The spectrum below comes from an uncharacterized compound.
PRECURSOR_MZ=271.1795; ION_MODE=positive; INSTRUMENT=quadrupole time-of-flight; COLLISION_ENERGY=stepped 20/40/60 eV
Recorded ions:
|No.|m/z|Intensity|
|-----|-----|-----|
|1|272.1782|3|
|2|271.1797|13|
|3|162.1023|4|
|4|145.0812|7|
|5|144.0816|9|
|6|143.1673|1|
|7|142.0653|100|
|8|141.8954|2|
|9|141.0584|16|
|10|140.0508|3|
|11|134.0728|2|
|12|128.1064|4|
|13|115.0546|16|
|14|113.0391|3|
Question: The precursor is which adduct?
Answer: [M+H]+
Question: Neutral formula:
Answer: C17H22N2O
Question: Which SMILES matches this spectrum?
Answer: CC1CCN(Cc2cccc3ncccc23)C(CO)C1
